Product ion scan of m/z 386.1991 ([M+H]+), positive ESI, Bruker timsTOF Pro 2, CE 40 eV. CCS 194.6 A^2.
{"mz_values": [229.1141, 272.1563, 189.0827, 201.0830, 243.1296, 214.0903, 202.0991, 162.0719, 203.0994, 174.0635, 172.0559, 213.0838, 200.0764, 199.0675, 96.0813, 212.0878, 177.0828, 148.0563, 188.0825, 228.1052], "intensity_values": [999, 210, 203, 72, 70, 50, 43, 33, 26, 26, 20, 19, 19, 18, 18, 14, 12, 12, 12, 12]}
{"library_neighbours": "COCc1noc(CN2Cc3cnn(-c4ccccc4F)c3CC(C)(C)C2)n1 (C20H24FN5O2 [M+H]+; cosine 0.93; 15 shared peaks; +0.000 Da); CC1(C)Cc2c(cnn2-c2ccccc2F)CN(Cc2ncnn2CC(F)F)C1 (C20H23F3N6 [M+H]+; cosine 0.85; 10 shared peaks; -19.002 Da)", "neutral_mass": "385.1914", "formula": "C20H24FN5O2", "precursor_ion": "C20H25FN5O2+", "fragments": "272.1563 C16H19FN3+; 243.1296 C15H16FN2+; 229.1141 C14H14FN2+; 201.0830 C12H10FN2+; 189.0827 C11H10FN2+", "smiles": "C1N(Cc2nc(COC)no2)Cc2cnn(-c3ccc(F)cc3)c2CC1(C)C"}
